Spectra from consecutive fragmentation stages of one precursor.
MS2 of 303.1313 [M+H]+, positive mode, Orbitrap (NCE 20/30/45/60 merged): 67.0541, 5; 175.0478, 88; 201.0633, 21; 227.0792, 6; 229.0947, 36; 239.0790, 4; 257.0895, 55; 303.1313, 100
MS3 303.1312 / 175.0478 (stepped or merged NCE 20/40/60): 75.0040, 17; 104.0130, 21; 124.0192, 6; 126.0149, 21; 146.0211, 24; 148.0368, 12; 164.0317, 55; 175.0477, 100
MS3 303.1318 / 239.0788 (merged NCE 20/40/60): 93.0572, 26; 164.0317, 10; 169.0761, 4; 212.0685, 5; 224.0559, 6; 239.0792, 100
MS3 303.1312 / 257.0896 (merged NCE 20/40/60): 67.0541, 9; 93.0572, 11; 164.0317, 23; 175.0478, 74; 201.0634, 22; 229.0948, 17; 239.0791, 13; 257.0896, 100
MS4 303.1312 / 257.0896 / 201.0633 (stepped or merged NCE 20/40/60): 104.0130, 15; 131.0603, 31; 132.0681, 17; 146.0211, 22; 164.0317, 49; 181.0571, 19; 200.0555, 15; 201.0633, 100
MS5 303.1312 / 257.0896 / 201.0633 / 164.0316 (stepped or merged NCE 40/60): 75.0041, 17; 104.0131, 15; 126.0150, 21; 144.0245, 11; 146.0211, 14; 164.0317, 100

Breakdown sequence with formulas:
C14H18F3N2O2+, minus C7H12O2 gives C7H6F3N2+
C14H18F3N2O2+, minus C2H8O2 gives C12H10F3N2+
C14H18F3N2O2+, minus C2H6O gives C12H12F3N2O+, minus C3H4O gives C9H8F3N2+, minus FH4N gives C9H4F2N+
Formula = C14H17F3N2O2
Smiles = C1CC(C(=O)OCC)CCN1c1ccc(C(F)(F)F)cn1
